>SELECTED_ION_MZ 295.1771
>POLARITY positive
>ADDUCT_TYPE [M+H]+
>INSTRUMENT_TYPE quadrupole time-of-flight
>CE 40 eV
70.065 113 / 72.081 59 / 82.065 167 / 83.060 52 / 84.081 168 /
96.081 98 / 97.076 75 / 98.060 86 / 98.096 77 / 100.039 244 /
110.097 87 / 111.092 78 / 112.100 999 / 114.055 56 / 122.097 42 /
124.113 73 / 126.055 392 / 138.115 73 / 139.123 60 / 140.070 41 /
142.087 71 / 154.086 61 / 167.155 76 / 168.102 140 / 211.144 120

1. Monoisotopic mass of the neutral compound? 294.1692
2. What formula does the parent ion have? C14H23N4O3+
3. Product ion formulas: 211.144 C11H19N2O2+; 168.102 C9H14NO2+; 126.055 C6H8NO2+; 112.100 C6H12N2+; 100.039 C4H6NO2+; 84.081 C5H10N+; 82.065 C5H8N+; 70.065 C4H8N+
4. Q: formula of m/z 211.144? C11H19N2O2+
5. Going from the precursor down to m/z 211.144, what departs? C3H4N2O
6. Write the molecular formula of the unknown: C14H22N4O3
7. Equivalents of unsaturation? 6
8. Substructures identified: lactone, tertiary amine
9. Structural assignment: Cc1nc(CN2CCCN(C3CC(C)OC3=O)CC2)no1
